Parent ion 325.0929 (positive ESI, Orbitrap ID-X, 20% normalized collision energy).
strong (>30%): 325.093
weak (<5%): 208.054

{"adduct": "[M+H]+", "formula": "C14H14F2N4OS", "smiles": "O=C(NC1CN(c2ncnc3ccsc23)C1)C1CC(F)(F)C1"}
